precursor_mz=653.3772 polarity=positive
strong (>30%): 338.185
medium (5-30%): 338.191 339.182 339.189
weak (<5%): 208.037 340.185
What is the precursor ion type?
[2M+Na]+
So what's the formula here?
C18H25N3O2
Which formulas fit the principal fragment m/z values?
338.185 C18H25N3NaO2+
Canonical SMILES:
CC1CCN1CC(=O)NCc1cccc(CN2CCCC2=O)c1
Which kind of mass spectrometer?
Bruker timsTOF Pro 2
Which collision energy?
20 eV
CCS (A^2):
257.9
